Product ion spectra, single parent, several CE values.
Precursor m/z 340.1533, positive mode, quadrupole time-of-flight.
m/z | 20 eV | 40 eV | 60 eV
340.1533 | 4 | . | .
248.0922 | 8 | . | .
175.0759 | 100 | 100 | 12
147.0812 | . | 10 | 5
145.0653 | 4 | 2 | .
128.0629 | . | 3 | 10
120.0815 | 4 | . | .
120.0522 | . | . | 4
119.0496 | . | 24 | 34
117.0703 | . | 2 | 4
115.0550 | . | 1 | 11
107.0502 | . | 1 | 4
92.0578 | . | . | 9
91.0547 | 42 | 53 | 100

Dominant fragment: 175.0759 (C11H11O2+) at low energy, 91.0547 (C7H7+) at high energy.
1. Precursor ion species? [M+H]+
2. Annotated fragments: 175.0759 C11H11O2+; 119.0496 C8H7O+; 115.0550 C9H7+; 91.0547 C7H7+
3. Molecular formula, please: C20H21NO4
4. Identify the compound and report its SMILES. O=C(O)CN(Cc1ccccc1)C(=O)c1cccc(C2CCOC2)c1
